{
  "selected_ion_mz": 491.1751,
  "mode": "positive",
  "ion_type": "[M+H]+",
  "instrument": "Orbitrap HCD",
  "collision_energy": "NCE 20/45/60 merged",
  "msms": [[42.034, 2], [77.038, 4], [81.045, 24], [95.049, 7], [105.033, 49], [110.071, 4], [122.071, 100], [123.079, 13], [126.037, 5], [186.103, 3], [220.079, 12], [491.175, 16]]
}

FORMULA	C26H26N4O4S
FRAGMENTS	123.079 C6H9N3+; 122.071 C6H8N3+; 105.033 C7H5O+
SMILES	CC(=C(CCOC(=O)c1ccccc1)SC(=O)c1ccccc1)N(C=O)Cc1cnc(C)nc1N
NAME	Bentiamine
